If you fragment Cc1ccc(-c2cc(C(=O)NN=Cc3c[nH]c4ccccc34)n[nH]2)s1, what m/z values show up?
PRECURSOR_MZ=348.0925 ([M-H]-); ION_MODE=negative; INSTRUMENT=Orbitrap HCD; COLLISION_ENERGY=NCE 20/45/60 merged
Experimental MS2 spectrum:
41.998 19 CNO-
65.014 6 C3HN2-
116.050 10 C8H6N-
141.045 75 C9H5N2-
143.061 3 C9H7N2-
158.072 18 C9H8N3-
163.033 23 C8H7N2S-
184.051 3 C10H6N3O-
188.028 12 C9H6N3S-
206.038 9 C9H8N3OS-
231.034 5 C10H7N4OS-
348.091 100 C18H14N5OS-
